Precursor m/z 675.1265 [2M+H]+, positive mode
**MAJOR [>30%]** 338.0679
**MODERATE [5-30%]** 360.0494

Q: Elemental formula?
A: C13H14F3NO4S
Q: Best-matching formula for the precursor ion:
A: C26H29F6N2O8S2+
Q: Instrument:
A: Bruker timsTOF Pro 2
Q: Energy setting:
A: 20 eV
Q: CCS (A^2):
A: 226.6
